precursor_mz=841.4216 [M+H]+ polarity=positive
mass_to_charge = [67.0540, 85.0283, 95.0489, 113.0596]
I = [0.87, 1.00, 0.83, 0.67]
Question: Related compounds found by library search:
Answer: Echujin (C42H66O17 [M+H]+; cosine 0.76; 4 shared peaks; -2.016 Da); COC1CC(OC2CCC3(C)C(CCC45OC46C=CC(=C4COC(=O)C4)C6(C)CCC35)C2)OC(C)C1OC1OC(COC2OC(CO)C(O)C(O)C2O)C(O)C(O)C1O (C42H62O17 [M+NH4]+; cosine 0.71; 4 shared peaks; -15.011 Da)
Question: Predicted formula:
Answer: C42H64O17
Question: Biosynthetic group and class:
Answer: Terpenoids; Steroids; Cardenolides
Question: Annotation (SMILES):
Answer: COC1CC(OC2CCC3(C)C(CCC45CCC(C6=CC(=O)OC6)C(C)(CCC43)C5=O)C2)OC(C)C1OC1OC(COC2OC(CO)C(O)C(O)C2O)C(O)C(O)C1O
Question: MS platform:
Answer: Orbitrap ID-X
Question: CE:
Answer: 60% (normalized)
